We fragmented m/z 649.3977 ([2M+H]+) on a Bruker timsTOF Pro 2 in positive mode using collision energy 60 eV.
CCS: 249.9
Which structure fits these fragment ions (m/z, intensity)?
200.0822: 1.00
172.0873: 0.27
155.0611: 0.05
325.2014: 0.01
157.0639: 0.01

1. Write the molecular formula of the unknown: C19H24N4O
2. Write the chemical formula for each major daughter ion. 200.0822 C11H10N3O+; 172.0873 C10H10N3+; 155.0611 C10H7N2+
3. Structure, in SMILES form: Cn1cc(Nc2cccc(C(=O)N(C3CCCC3)C3CC3)c2)cn1
